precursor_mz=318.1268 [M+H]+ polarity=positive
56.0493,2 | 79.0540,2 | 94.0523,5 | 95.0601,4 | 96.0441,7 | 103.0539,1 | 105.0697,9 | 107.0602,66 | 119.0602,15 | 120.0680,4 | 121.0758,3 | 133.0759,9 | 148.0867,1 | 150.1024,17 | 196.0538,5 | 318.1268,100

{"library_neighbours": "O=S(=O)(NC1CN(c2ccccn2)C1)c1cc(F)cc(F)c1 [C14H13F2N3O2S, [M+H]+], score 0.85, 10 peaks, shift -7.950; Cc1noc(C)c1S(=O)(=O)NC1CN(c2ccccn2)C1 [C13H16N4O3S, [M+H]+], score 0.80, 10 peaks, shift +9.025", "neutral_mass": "317.1198", "candidate_formulas": "C16H19N3O2S (-0.9 ppm), C14H21FNO4P (+0.9 ppm), C10H18F3N3O5 (-1.0 ppm), C24H15N (-2.9 ppm); 24 CHNOPSFCl formulas within 5 ppm", "formula": "C16H19N3O2S", "fragments": "150.1024 C8H12N3+, 119.0602 C7H7N2+, 107.0602 C6H7N2+", "groups": "sulfonamide; benzene ring; pyridine", "smiles": "c1cccc(CCS(=O)(=O)NC2CN(c3ccccn3)C2)c1", "instrument": "Orbitrap ID-X", "collision_energy": "merged NCE 20/45/60"}
